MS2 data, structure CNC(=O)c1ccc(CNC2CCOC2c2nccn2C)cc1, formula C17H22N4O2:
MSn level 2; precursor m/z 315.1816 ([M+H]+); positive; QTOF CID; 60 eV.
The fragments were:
148.088 30 = C8H10N3+ | 148.077 39 = C9H10NO+ | 123.092 47 = C7H11N2+ | 123.056 26 = C6H7N2O+ | 120.082 1000 = C8H10N+
119.074 43 = C8H9N+ | 118.043 62 = C6H4N3+ | 109.076 30 = C6H9N2+ | 107.061 38 = C6H7N2+ | 107.050 54 = C7H7O+
95.061 137 = C5H7N2+ | 91.055 76 = C7H7+ | 90.047 74 = C7H6+ | 89.039 23 = C7H5+ | 77.039 45 = C6H5+
